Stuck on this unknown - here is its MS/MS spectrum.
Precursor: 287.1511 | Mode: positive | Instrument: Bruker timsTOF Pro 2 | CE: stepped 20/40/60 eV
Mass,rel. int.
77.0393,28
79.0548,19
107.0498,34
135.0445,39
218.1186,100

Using [M+H]+, the arithmetic 287.1511 - 1.0073 gives 286.1438 Da for M.
Formula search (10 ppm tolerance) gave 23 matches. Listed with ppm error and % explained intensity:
C8H18N10S +0.6 ppm, 100%
C15H18N4O2 +3.0 ppm, 100%
C10H19ClN8 +6.0 ppm, 100%
Tie-break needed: C15H18N4O2 = C8H18N10S on fragment coverage. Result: C15H18N4O2 (+3.0 ppm, RDBE 9).
Observed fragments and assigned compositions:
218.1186 C13H16NO2+, loss of C2H3N3
135.0445 C8H7O2+, loss of C7H12N4
107.0498 C7H7O+, loss of C8H12N4O
79.0548 C6H7+, loss of C9H12N4O2
77.0393 C6H5+, loss of C9H14N4O2
Product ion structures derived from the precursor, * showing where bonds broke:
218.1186 *CC1CCCN1C(=O)c1ccoc1C1CC1
135.0445 *C(=O)c1ccoc1C1CC1
107.0498 *c1ccoc1C1CC1
Everything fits N1(C(=O)c2ccoc2C2CC2)CCCC1Cn1cncn1, a C15H18N4O2 molecule.
